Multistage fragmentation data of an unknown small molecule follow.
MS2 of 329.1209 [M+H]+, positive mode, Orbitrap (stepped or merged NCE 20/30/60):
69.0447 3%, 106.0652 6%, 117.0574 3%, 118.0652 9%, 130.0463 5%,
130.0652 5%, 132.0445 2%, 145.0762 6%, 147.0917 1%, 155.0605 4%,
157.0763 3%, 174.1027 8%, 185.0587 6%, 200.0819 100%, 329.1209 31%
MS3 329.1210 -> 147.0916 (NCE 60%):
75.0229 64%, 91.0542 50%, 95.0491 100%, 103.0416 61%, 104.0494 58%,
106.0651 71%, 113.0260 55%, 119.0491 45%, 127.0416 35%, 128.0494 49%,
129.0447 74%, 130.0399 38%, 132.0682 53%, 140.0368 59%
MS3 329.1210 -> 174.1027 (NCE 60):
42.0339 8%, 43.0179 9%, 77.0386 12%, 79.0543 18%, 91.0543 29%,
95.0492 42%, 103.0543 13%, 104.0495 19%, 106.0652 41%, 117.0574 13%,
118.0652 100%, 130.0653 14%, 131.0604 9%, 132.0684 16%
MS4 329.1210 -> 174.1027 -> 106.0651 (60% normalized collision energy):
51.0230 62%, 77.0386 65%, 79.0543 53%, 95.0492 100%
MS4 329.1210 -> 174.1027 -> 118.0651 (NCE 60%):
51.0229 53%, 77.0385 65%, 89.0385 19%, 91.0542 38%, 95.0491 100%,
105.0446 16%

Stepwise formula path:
C17H15F2N4O+ -(C7H3F2NO)-> C10H12N3+ -(C2H4N2)-> C8H8N+
Question: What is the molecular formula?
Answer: C17H14F2N4O
Question: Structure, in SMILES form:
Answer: Cn1ncc(NC(=O)Nc2ccc(F)cc2F)c1-c1ccccc1
